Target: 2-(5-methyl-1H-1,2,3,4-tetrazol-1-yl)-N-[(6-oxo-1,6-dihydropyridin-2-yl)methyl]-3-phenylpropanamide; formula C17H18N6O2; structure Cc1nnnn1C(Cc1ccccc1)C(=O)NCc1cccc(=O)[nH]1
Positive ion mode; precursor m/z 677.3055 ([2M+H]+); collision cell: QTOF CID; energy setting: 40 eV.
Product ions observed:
**Medium, 5-30%** 177.103 280.108 237.103 187.088 164.082 311.150
**Large, above 30% of base peak** 120.082 296.140 339.157 252.114
Ion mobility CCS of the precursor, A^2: 247.0
